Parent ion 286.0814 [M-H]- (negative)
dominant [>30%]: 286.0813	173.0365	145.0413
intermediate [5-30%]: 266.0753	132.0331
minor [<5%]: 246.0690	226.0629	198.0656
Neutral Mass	287.0882
Formula	C12H12F3N3O2
Fragments	266.0753 C12H10F2N3O2-, 246.0690 C12H9FN3O2-, 173.0365 C9H5N2O2-, 132.0331 C7H4N2O-
Smiles	Cc1ccn(CC(=O)N(C)CC(F)(F)F)c(=O)c1C#N
Instrument	Bruker timsTOF Pro 2
Collision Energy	20 eV
Ccs	158.1
